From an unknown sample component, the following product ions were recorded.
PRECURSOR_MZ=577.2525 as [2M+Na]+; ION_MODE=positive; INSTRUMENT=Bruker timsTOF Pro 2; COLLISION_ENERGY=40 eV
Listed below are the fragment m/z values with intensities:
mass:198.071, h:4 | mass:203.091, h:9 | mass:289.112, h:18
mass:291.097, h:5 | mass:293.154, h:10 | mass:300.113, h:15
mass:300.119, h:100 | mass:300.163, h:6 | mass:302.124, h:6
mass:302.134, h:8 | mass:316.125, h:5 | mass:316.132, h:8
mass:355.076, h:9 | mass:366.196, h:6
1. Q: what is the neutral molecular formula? C15H19NO4
2. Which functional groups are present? carboxylic acid, amide, benzene ring
3. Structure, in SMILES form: c1(C)ccc(C(=O)O)cc1NC(=O)CCC1CCCO1
